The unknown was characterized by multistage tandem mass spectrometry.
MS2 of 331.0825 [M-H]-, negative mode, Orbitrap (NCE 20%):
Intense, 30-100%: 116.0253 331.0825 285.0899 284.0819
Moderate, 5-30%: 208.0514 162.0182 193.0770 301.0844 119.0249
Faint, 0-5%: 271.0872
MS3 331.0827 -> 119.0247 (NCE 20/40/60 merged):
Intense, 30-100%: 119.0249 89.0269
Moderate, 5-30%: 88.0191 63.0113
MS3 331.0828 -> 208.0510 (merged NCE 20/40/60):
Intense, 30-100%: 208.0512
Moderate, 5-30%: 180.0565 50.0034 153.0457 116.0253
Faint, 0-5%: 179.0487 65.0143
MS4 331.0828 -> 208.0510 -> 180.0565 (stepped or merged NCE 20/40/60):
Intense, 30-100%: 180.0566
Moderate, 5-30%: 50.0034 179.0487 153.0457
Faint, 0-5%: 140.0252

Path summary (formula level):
C18H11N4O3- -(C12H8N2O2)-> C6H3N2O-
C18H11N4O3- -(C6H5NO2)-> C12H6N3O- -(CO)-> C11H6N3-
- What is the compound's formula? C18H12N4O3
- Top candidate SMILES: O=[N+]([O-])c1ccc(Nc2ccccc2-c2ccccc2)c2nonc12
- Proper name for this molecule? 10074-G5
